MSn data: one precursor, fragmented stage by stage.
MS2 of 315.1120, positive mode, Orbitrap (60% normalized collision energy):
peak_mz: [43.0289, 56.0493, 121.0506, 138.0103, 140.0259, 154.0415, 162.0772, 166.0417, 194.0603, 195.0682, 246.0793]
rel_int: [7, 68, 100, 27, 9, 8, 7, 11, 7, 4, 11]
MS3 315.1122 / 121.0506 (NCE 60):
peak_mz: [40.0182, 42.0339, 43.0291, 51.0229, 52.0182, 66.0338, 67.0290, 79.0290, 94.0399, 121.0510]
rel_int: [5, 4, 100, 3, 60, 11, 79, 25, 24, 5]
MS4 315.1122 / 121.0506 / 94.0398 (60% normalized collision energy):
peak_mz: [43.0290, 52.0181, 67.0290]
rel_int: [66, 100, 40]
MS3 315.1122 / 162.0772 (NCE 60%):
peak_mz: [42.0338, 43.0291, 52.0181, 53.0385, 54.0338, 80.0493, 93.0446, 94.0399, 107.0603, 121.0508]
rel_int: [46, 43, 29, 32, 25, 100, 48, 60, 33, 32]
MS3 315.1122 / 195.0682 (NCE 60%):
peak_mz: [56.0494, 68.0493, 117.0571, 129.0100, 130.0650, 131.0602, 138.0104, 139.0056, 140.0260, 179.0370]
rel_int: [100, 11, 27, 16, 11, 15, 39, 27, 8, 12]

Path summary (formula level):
C15H16ClN6+, minus C10H11ClN2 gives C5H5N4+, minus CHN gives C4H4N3+
C15H16ClN6+, minus C8H8ClN gives C7H8N5+
C15H16ClN6+, minus C5H4N4 gives C10H12ClN2+
Q: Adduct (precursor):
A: [M+H]+
Q: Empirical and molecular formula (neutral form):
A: C15H15ClN6
Q: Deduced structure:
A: Clc1ccc(N2CCN(c3ccc4nncn4n3)CC2)cc1
